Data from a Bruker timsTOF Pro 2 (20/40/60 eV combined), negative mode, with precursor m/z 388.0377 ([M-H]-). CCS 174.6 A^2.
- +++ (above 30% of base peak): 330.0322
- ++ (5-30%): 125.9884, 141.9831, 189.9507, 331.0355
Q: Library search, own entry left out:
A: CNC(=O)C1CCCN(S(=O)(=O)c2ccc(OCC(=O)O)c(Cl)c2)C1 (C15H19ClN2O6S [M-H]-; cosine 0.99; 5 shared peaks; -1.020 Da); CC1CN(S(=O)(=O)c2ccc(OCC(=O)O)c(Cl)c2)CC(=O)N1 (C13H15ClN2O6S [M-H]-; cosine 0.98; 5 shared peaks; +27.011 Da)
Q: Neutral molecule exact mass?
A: 389.0448
Q: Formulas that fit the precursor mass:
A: C14H16ClN3O6S (+0.4 ppm), C14H9FN7O4P (+3.1 ppm), C18H16ClN3OS2 (+6.8 ppm), C13H8ClF4N7O (+8.9 ppm), C21H6F3N3O2 (+9.7 ppm); 201 CHNOPSFCl formulas within 10 ppm
Q: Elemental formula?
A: C14H16ClN3O6S
Q: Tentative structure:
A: O=C(O)COc1ccc(S(=O)(=O)N2CCN3C(=O)NCC3C2)cc1Cl
